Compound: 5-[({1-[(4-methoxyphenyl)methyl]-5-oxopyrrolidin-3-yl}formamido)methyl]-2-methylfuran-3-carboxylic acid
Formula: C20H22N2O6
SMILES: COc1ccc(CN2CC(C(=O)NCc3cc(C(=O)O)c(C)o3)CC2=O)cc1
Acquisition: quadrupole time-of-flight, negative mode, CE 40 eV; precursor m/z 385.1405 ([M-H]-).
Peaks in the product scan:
S (>30%): [110.060]
M (5-30%): [81.021 174.054 215.062]
W (<5%): [98.025 108.044 230.082]
Ion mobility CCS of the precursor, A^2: 198.5
